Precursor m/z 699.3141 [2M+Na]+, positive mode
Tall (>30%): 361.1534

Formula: C20H22N2O3
Fragments: 361.1534 C20H22N2NaO3+
Instrument: Bruker timsTOF Pro 2
Collision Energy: 20/40/60 eV combined
Ccs: 256.9
